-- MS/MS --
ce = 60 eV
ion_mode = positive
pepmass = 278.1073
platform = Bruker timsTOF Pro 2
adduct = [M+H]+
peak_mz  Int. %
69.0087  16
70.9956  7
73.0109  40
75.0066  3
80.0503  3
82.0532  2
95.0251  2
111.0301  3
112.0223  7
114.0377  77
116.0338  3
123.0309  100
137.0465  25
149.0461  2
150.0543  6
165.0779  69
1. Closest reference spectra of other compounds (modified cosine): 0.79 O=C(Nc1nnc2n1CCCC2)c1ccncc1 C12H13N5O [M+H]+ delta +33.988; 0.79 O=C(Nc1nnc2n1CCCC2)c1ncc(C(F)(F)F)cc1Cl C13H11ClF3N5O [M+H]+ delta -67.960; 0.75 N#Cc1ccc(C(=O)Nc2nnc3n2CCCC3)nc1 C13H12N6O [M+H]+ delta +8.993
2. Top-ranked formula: C12H15N5OS
3. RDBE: 8
4. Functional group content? amide; thiazole
5. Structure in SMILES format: Cc1nc(C)c(C(=O)Nc2nnc3n2CCCC3)s1
